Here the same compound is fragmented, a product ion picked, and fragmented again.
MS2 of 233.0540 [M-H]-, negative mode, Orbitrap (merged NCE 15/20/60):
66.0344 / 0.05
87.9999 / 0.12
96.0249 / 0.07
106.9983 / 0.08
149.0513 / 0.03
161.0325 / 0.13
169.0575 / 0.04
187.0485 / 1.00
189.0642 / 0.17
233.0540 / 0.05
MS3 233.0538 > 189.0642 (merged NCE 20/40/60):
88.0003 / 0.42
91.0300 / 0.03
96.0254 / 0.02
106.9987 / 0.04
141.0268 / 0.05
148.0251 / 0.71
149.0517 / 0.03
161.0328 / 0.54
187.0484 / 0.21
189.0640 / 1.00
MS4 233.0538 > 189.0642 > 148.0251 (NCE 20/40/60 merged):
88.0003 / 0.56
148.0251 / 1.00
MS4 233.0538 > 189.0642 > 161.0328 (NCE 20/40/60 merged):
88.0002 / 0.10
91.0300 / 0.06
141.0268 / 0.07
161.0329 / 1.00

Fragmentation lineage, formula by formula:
C9H8F3N2O2- -(CO2)-> C8H8F3N2- -(C3H5)-> C5H3F3N2-
C9H8F3N2O2- -(CO2)-> C8H8F3N2- -(C2H4)-> C6H4F3N2-
Formula: C9H9F3N2O2
Smiles: C1CCCc2nc(C(F)(F)F)c(C(=O)O)n21
Name: 2-(trifluoromethyl)-5H,6H,7H,8H-imidazo[1,2-a]pyridine-3-carboxylic acid
